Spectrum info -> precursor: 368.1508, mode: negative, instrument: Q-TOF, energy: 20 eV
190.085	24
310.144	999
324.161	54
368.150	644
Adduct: [M-H]-
Neutral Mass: 369.1576
Formula: C21H23NO5
Precursor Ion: C21H22NO5-
Smiles: Cc1cc2c(cc1C)OC(C(=O)NCCc1ccc(OCC(=O)O)cc1)C2
